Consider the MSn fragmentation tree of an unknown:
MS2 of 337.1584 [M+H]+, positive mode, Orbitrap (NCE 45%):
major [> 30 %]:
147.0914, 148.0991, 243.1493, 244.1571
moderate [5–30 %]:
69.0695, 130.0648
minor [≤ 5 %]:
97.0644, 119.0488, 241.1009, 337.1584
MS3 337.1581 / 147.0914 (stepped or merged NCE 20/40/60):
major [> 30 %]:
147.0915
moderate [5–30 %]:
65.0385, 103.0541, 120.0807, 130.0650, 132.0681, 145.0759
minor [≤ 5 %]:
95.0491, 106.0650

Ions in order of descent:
C17H25N2O3S+, minus C8H14O3S gives C9H11N2+
- Molecular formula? C17H24N2O3S
- Please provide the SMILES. CCS(=O)(=O)N1CCCc2ccc(NC(=O)C3CCCC3)cc21
